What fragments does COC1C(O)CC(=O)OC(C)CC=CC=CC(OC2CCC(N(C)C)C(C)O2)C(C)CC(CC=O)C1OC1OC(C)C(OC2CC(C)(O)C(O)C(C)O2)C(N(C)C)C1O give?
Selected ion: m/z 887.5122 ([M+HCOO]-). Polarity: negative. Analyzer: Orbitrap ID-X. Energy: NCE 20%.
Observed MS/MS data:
43.0184(7),59.0133(4),73.0290(100),117.0553(72),127.0396(8),144.1026(2),154.0866(4),161.0815(72),172.0976(9),315.1615(3),488.3040(7)
